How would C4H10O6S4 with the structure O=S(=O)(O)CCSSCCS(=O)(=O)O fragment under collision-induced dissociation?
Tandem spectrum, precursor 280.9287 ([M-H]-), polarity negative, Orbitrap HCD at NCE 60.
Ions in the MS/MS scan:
79.9570 (12) [O3S-]
80.9648 (100) [HO3S-]
138.9526 (7) [C2H3O3S2-]
140.9682 (15) [C2H5O3S2-]
